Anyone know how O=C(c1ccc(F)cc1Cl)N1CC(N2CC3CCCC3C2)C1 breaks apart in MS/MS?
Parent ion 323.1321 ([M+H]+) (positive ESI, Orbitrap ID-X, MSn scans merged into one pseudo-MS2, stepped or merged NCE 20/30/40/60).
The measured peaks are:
67.054	47
81.070	77
95.085	73
108.984	44
124.112	141
136.112	48
150.128	999
156.985	531
166.146	100
214.043	76
280.090	79
323.132	787
